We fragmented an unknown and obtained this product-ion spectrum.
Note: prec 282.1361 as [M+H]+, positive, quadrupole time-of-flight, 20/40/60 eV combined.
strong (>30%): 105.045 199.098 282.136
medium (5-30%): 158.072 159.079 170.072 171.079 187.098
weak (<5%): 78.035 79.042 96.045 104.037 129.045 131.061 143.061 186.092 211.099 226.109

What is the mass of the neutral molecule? 281.1277. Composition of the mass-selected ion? C15H16N5O+. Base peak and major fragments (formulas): 199.098 C11H11N4+, 187.098 C10H11N4+, 170.072 C10H8N3+, 158.072 C9H8N3+, 105.045 C6H5N2+. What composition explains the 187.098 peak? C10H11N4+. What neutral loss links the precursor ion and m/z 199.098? C4H5NO. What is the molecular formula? C15H15N5O. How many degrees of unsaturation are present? 11. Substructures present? aniline nitrogen, pyridine, pyrimidine. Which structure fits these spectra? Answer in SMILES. Cc1cc(NCc2cc(C)on2)nc(-c2ccncc2)n1. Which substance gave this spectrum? 6-methyl-N-[(5-methyl-1,2-oxazol-3-yl)methyl]-2-(pyridin-4-yl)pyrimidin-4-amine.
